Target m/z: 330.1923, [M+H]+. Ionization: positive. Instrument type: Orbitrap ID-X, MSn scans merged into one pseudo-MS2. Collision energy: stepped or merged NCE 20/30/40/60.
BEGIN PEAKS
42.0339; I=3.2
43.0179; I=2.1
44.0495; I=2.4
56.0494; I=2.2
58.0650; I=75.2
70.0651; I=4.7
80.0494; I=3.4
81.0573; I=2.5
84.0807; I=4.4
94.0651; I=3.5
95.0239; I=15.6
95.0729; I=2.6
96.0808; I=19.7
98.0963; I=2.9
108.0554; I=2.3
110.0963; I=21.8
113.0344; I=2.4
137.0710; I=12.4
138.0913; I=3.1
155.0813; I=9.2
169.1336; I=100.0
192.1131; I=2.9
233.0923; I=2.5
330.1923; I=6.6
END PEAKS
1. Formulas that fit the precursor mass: C17H23N5O2 (-0.5 ppm), C9H25ClFN9O (-1.3 ppm), C14H27ClF3N3 (+1.4 ppm); 13 CHNOPSFCl formulas within 5 ppm
2. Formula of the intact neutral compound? C17H23N5O2
3. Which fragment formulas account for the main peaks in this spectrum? 169.1336 C9H17N2O+, 110.0963 C7H12N+, 96.0808 C6H10N+, 95.0239 C4H3N2O+, 58.0650 C3H8N+
4. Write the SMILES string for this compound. CC(=O)NCC1CCCN(Cc2noc(-c3cncc(C)c3)n2)C1
